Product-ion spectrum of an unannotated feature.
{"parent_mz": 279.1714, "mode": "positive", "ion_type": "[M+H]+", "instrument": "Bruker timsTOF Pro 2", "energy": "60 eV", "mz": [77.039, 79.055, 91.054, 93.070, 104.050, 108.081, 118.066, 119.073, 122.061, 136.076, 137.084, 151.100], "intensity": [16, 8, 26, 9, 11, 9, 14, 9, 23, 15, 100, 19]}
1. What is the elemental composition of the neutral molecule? C15H22N2O3
2. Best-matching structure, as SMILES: C1CC(O)C(C)(C)N1C(=O)c1cc(O)nc(C(C)C)c1
